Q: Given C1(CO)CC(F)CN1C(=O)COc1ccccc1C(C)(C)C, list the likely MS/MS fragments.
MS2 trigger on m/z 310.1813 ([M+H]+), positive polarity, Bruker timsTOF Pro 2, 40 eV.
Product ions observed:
77.0388 33, 91.0544 42, 102.0716 91, 107.0494 80, 121.0653 62, 130.0668 28, 132.0825 100, 143.0748 51
